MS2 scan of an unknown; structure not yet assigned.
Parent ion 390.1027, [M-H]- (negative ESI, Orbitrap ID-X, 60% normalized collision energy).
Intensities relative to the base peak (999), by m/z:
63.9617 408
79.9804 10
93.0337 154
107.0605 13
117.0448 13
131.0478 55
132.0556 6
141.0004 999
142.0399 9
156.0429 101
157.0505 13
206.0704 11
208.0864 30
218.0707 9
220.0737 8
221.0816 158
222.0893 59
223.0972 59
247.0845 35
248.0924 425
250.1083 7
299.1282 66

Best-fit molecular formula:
C20H17N5O2S
Translate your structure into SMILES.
Nc1ccc(Nc2nc3ccccc3nc2NS(=O)(=O)c2ccccc2)cc1
